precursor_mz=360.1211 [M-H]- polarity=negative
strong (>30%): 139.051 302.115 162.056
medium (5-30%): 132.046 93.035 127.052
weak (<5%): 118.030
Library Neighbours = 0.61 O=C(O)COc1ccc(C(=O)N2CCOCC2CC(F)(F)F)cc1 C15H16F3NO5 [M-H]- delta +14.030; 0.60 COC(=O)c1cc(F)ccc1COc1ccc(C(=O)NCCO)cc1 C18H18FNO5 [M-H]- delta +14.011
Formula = C17H19N3O6
Fragments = 302.115 C15H16N3O4-, 162.056 C9H8NO2-, 139.051 C6H7N2O2-, 132.046 C8H6NO-, 93.035 C6H5O-
Smiles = C1CN(C(=O)c2ccc(OCC(=O)O)cc2)CC2C(=O)N(CC)C(=O)N12
Instrument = Bruker timsTOF Pro 2
Collision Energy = 40 eV
Ccs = 197.9
